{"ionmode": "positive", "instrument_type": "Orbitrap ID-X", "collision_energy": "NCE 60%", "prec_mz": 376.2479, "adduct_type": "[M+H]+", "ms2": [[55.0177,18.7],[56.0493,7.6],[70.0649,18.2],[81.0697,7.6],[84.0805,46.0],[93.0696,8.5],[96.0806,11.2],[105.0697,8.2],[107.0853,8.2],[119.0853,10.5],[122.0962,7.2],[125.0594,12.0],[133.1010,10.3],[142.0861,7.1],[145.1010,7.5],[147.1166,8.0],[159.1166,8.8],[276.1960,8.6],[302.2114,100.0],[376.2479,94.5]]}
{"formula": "C22H33NO4", "smiles": "C1CCC2C(CC)C3OC(=O)C(C)C3C3CC(C4CC(C)C(=O)O4)N(C1)C23", "main_genus": "Stemona"}
